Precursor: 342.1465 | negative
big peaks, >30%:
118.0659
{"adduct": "[M-H]-", "formula": "C18H21N3O4", "groups": "carboxylic acid, amide, benzene ring", "smiles": "CCCc1noc(CCCC(=O)N2CC(C(=O)O)c3ccccc32)n1", "instrument": "Bruker timsTOF Pro 2", "collision_energy": "40 eV", "ccs": "258.1"}
